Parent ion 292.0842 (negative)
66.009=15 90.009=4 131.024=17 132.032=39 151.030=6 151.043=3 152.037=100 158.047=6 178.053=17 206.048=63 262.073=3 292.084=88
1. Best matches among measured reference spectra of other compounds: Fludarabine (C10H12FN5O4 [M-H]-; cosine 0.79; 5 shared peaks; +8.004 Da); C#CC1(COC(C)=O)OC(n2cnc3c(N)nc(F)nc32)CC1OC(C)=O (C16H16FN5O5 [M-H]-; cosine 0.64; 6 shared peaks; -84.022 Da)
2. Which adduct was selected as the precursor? [M-H]-
3. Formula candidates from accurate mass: C15H11N5O2 (+0.7 ppm), C12H12FN5O3 (-3.2 ppm), C11H20Cl2F3N (-3.5 ppm); 17 CHNOPSFCl formulas within 5 ppm
4. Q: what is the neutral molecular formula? C12H12FN5O3
5. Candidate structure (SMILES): C#CC1(CO)OC(n2cnc3c(N)nc(F)nc32)CC1O
6. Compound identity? Islatravir
7. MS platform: Orbitrap ID-X
8. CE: stepped or merged NCE 20/30/60
